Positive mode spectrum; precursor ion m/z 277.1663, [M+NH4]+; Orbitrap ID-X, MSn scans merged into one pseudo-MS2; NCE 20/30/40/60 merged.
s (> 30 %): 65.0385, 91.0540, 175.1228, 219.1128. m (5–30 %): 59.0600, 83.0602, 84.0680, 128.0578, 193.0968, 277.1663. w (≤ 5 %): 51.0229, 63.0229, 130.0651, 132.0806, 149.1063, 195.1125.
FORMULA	C14H17N3O2
SMILES	c1(COC(=O)N2CCNCC2CC#N)ccccc1
